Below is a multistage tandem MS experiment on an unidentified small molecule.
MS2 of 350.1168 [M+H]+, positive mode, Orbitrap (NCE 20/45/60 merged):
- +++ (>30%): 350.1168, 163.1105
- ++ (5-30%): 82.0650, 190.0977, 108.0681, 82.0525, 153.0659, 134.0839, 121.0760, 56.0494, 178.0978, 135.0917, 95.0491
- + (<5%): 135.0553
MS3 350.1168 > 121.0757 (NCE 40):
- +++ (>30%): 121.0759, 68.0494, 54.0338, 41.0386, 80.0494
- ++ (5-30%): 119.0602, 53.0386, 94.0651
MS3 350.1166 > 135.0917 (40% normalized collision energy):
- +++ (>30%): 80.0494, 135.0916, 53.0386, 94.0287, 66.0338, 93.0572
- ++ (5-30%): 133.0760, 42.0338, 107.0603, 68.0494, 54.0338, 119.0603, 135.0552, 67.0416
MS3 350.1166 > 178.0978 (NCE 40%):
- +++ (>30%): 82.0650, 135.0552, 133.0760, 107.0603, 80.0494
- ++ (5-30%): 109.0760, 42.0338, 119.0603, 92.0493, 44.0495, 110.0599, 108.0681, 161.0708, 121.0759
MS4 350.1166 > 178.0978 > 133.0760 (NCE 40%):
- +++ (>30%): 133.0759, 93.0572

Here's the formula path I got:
C16H20N3O4S+ -(C9H11NO4S)-> C7H9N2+
C16H20N3O4S+ -(C8H9NO4S)-> C8H11N2+
C16H20N3O4S+ -(C7H8O3S)-> C9H12N3O+ -(CH3NO)-> C8H9N2+
Elemental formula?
C16H19N3O4S
Predicted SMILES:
Cc1[nH]c(C2CCN(S(=O)(=O)c3ccccc3)CC2)nc1C(=O)O
